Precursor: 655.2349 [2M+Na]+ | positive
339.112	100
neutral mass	316.1223
formula	C17H17FN2O3
instrument	Bruker timsTOF Pro 2
collision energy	40 eV
ccs	243.0
